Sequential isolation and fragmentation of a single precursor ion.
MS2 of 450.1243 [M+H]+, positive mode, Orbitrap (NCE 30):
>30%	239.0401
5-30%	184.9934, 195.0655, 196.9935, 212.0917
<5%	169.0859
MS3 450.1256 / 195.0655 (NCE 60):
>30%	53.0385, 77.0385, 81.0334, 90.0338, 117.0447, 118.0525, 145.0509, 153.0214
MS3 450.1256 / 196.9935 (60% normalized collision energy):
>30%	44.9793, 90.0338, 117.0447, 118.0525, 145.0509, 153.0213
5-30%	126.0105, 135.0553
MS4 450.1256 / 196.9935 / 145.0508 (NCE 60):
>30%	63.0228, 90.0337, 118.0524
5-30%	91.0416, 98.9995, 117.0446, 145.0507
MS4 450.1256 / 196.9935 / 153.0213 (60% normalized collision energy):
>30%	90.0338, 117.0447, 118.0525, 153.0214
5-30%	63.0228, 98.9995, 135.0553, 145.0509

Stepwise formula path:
C21H25ClN3O4S+, minus C11H14ClN3S gives C10H11O4+
C21H25ClN3O4S+, minus C13H19NO4 gives C8H6ClN2S+, minus CS gives C7H6ClN2+
formula: C21H24ClN3O4S
smiles: COc1cc(C(=O)NC(=S)Nc2cccc(Cl)c2N2CCCC2)cc(OC)c1OC
name: N-{[3-chloro-2-(pyrrolidin-1-yl)phenyl]carbamothioyl}-3,4,5-trimethoxybenzamide
